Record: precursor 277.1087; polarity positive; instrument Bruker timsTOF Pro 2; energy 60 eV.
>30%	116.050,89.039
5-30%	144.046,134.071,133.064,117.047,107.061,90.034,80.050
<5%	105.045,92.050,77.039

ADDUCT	[M+H]+
FORMULA	C16H12N4O
FRAGMENTS	144.046 C9H6NO+, 134.071 C7H8N3+, 117.047 C7H5N2+, 116.050 C8H6N+
SMILES	c1ccc2cc[nH]c2c1C(=O)Nc1ccc2c[nH]nc2c1
